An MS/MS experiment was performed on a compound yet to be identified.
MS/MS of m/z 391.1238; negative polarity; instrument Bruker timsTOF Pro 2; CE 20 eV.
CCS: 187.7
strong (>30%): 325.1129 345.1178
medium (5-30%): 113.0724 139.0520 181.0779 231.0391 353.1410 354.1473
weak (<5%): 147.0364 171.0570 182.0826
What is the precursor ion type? [M+HCOO]-. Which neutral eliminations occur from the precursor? CH2O2 (formic acid from the adduct) to 345.1178. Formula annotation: C14H17F3N4O3. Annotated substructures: amide, urea, pyridine, pyrrolidine, trifluoromethyl. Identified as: N1-{[2-(2,2,2-trifluoroethoxy)pyridin-3-yl]methyl}pyrrolidine-1,3-dicarboxamide. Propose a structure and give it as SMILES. NC(=O)C1CCN(C(=O)NCc2cccnc2OCC(F)(F)F)C1.
